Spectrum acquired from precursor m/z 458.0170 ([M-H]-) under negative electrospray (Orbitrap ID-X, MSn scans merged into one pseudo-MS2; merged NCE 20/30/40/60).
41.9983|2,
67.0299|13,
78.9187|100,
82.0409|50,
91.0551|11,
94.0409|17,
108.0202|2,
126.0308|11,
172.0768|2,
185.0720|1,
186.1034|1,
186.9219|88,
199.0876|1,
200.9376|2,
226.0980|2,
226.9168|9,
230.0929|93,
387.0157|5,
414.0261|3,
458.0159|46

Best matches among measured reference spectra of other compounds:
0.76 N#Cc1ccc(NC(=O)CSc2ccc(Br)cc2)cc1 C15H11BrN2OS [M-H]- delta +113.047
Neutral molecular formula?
C20H18BrN3O3S
What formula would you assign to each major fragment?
230.0929 C12H12N3O2-; 186.9219 C6H4BrS-; 78.9187 Br-
Signature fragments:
78.9187 = bromide
Putative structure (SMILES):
O=C(CSc1ccc(Br)cc1)Nc1cn(CCc2ccccc2)nc1C(=O)O
